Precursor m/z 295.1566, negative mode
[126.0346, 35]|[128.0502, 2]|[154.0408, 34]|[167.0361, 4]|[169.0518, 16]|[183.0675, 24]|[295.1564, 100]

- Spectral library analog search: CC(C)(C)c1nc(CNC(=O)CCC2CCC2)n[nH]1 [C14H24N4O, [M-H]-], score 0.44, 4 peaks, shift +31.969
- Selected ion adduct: [M-H]-
- What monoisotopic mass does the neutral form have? 296.1637
- Formula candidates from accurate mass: C17H20N4O (+0.6 ppm), C17H28S2 (+2.1 ppm), C12H20F4N4 (+5.0 ppm), C16H25ClN2O (-5.6 ppm), C11H22F2N4O3 (-7.2 ppm); 20 CHNOPSFCl formulas within 10 ppm
- Candidate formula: C17H20N4O
- Groups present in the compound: alcohol, nitrile, benzene ring
- Tentative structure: N#Cc1nnc2ccccc2c1NCC1(O)CCCCCC1
- Which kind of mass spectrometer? Bruker timsTOF Pro 2
- Energy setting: 20/40/60 eV combined
- Collision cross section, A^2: 174.1
